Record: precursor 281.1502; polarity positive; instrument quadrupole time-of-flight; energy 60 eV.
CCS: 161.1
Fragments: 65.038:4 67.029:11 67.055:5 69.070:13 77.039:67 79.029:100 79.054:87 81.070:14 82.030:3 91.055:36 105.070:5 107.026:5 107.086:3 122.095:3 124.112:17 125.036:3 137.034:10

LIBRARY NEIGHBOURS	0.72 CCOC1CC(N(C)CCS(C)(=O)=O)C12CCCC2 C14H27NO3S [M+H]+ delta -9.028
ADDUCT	[M+H]+
FORMULA	C14H20N2O4
PRECURSOR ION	C14H21N2O4+
FRAGMENTS	79.054 C6H7+; 79.029 C4H3N2+; 77.039 C6H5+
SMILES	COCc1nocc1C(=O)N1CCC(O)C12CCCC2
